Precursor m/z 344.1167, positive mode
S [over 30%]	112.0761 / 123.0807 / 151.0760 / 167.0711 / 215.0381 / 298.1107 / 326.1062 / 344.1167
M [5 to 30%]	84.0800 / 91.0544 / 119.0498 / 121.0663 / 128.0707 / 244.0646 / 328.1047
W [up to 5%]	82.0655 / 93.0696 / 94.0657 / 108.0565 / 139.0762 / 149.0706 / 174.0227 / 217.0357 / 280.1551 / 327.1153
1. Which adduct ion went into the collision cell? [M+H]+
2. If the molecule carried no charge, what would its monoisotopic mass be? 343.1090
3. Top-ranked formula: C15H21NO6S
4. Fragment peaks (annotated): 326.1062 C15H20NO5S+; 298.1107 C14H20NO4S+; 244.0646 C10H14NO4S+; 215.0381 C9H11O4S+; 151.0760 C9H11O2+; 128.0707 C6H10NO2+; 123.0807 C8H11O+; 112.0761 C6H10NO+
5. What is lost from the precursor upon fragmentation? H2O (water) to 326.1062; CH2O2 (formic acid (or H2O + CO)) to 298.1107
6. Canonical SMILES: COc1cc(S(=O)(=O)N2CCC(C(=O)O)CC2)c(OC)cc1C
7. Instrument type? Bruker timsTOF Pro 2
8. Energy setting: 20 eV
9. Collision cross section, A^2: 174.9
